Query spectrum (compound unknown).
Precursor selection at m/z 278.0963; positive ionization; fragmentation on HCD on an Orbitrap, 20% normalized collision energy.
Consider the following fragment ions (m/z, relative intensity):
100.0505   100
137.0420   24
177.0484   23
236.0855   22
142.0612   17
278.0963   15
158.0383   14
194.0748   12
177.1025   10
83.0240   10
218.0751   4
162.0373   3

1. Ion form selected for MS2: [M+H]+
2. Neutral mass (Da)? 277.0885
3. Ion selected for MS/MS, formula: C13H16N3O2S+
4. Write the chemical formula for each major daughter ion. 236.0855 C11H14N3OS+; 177.0484 C9H9N2S+; 142.0612 C5H8N3O2+; 137.0420 C8H9S+; 100.0505 C3H6N3O+
5. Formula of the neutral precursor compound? C13H15N3O2S
6. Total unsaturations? 8
7. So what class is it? Benzenoids / Benzene and substituted derivatives
8. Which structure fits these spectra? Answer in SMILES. CC(=O)NC1=NN(C(C)=O)C(C)(c2ccccc2)S1
